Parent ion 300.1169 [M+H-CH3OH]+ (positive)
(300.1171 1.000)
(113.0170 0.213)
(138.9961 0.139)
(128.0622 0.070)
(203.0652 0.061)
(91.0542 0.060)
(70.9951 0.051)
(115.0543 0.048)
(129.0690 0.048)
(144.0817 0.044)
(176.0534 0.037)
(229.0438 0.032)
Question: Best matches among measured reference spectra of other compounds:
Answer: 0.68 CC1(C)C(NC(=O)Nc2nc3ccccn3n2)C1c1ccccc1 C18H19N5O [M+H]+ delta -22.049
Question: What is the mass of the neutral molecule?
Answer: 331.1354
Question: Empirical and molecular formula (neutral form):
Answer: C17H21N3O2S
Question: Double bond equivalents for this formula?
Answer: 9
Question: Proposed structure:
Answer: C1CC(Cc2ccccc2)CN1C(=O)Nc1nc(COC)cs1
Question: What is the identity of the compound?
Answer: 3-benzyl-N-[4-(methoxymethyl)-1,3-thiazol-2-yl]pyrrolidine-1-carboxamide
Question: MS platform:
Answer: Bruker timsTOF Pro 2
Question: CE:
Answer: 20/40/60 eV combined
Question: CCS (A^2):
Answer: 161.6
